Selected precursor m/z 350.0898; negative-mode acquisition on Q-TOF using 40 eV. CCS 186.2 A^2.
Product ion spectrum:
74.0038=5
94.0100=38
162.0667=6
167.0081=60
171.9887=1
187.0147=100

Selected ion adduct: [M-H]-
Molecular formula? C15H15F2N5OS
Resolved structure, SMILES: Cn1nc(C(F)F)c2cc(C(=O)NC3CCc4[nH]ncc4C3)sc21
